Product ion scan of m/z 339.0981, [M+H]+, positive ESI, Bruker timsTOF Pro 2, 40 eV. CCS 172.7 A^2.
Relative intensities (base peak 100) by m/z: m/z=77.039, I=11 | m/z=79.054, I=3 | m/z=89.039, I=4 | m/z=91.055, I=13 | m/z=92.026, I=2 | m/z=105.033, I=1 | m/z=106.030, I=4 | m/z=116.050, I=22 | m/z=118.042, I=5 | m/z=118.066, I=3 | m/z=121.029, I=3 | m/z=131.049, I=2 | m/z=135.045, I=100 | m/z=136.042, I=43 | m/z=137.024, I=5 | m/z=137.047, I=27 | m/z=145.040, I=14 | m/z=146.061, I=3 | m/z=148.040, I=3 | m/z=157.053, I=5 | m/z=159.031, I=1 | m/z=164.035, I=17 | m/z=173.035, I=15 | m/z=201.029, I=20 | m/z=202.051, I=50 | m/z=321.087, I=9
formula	C18H14N2O5
smiles	COc1ccccc1-c1cc(C(=O)Nc2ccc3c(c2)OCO3)no1
